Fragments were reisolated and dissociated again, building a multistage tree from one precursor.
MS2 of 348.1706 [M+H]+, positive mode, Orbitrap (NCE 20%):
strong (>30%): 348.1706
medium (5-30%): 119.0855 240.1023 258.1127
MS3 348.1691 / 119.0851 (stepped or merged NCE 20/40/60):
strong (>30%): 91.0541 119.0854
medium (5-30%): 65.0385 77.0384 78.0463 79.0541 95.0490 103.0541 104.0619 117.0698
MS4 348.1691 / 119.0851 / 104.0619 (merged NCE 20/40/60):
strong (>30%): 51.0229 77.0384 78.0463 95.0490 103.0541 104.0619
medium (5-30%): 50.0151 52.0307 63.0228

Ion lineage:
C21H22N3O2+, minus C12H11N3O2 gives C9H11+, minus CH3 gives C8H8+
1. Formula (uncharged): C21H21N3O2
2. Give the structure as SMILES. Cc1ccc(C)c(Cn2cccc(C(=O)Nc3cccc(C)n3)c2=O)c1
